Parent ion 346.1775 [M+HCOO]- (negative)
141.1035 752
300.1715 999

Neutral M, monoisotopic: 301.1790. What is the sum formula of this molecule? C17H23N3O2. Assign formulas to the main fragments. 300.1715 C17H22N3O2-; 141.1035 C7H13N2O-. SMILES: CC(=O)NC1CCCN(C(=O)NC2CC2c2ccccc2)C1. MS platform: Bruker timsTOF Pro 2. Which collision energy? 20 eV. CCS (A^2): 188.0.
